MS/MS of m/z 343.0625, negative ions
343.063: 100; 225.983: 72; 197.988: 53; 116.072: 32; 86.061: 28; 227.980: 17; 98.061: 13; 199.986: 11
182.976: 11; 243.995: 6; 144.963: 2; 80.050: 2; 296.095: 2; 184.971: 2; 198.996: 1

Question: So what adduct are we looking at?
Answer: [M-H]-
Question: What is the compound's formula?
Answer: C15H18Cl2N2O3
Question: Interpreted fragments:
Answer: 243.995 C10H8Cl2NO2-, 225.983 C10H6Cl2NO-, 197.988 C9H6Cl2N-, 182.976 C9H5Cl2-, 116.072 C5H10NO2-, 98.061 C5H8NO-, 86.061 C4H8NO-
Question: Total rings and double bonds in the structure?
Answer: 7
Question: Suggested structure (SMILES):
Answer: O=C(NC1CCc2c1ccc(Cl)c2Cl)N1CCOC(CO)C1
Question: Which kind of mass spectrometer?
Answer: Bruker timsTOF Pro 2
Question: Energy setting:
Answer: 20 eV
Question: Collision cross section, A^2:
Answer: 176.1
